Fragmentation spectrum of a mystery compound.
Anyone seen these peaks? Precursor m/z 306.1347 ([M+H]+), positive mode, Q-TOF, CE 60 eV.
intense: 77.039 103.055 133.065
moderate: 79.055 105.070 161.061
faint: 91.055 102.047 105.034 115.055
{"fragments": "161.061 C10H9O2+; 133.065 C9H9O+; 105.070 C8H9+; 103.055 C8H7+; 102.047 C8H6+; 91.055 C7H7+; 79.055 C6H7+; 77.039 C6H5+", "formula": "C16H19NO5", "rdbe": "8", "smiles": "CC1CN(C(=O)c2ccc3c(c2)CCOC3)CC(C(=O)O)O1"}
